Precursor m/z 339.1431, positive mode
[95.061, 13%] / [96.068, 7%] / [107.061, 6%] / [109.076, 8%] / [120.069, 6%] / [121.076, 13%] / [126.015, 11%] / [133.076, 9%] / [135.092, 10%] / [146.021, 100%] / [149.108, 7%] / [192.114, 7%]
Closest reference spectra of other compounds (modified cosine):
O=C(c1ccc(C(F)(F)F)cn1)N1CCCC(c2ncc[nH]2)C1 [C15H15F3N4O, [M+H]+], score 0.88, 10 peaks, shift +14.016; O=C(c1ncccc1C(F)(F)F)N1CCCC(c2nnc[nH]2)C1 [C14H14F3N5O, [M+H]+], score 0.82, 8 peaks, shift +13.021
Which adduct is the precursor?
[M+H]+
Formulas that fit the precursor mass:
C16H17F3N4O (+1.1 ppm), C11H15FN10O2 (-1.6 ppm), C10H19FN6O6 (+2.4 ppm), C12H23ClF4N2O2 (-7.7 ppm); 60 CHNOPSFCl formulas within 10 ppm
Neutral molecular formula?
C16H17F3N4O
Formula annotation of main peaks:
146.021 C6H3F3N+, 121.076 C7H9N2+, 95.061 C5H7N2+
Structure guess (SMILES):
Cn1ccnc1C1CCCN(C(=O)c2ncccc2C(F)(F)F)C1
State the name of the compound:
2-[3-(1-methyl-1H-imidazol-2-yl)piperidine-1-carbonyl]-3-(trifluoromethyl)pyridine
MS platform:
Bruker timsTOF Pro 2
Collision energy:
60 eV
CCS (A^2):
168.2
